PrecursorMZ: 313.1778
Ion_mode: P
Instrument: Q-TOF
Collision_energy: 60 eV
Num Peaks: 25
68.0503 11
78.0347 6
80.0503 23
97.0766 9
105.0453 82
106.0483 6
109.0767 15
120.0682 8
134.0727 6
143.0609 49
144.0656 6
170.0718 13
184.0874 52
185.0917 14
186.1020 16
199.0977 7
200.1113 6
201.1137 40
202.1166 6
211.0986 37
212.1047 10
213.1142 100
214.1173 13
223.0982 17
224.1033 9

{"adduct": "[M+H]+", "neutral_mass": "312.1699", "precursor_ion": "C16H21N6O+", "fragments": "213.1142 C12H13N4+; 201.1137 C11H13N4+; 184.0874 C11H10N3+; 143.0609 C9H7N2+; 105.0453 C6H5N2+", "formula": "C16H20N6O", "rdbe": "10", "groups": "urea, pyridine, pyrimidine", "smiles": "C1(NC(=O)NC)CN(c2nc(-c3ccncc3)nc(C)c2C)C1"}
